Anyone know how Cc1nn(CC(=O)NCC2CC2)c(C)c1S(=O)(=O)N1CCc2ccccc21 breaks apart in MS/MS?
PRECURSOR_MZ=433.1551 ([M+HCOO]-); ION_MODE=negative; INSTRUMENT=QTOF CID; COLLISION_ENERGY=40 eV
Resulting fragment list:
(108.069 6) = C6H8N2-
(109.077 8) = C6H9N2-
(171.023 12) = C6H7N2O2S-
(172.031 40) = C6H8N2O2S-
(173.039 46) = C6H9N2O2S-
(270.092 9)
(290.096 100) = C14H16N3O2S-
(387.148 20) = C19H23N4O3S-
Collision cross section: 197.9
